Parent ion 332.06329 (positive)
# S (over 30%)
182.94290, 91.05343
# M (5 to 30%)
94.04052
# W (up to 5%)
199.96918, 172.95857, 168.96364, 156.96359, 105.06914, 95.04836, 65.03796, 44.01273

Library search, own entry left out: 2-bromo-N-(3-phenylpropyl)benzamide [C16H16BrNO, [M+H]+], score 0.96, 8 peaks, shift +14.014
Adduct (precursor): [M+H]+
Which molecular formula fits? C17H18BrNO
Which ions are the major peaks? 182.94290 C7H4BrO+, 91.05343 C7H7+, 44.01273 CH2NO+
Assigned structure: O=C(NCCCCc1ccccc1)c1cccc(Br)c1
Which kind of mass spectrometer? Orbitrap ID-X
Collision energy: 60% (normalized)
